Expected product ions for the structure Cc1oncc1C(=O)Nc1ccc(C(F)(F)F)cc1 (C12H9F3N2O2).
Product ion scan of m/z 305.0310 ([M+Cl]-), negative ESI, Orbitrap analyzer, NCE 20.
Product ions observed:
+++ (>30%): m/z 269.0532, 82.0291
+ (<5%): m/z 160.0372
